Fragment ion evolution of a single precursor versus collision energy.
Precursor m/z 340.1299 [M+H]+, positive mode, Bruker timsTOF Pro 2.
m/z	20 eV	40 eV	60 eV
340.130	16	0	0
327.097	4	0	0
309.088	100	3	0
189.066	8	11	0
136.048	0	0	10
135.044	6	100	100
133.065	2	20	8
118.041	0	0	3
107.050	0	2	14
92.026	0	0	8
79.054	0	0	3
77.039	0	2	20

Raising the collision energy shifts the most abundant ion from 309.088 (C17H13N2O4+) to 135.044 (C8H7O2+).
Formula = C18H17N3O4
Smiles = CNC(=O)c1cccc(OCc2nnc(-c3ccc(OC)cc3)o2)c1
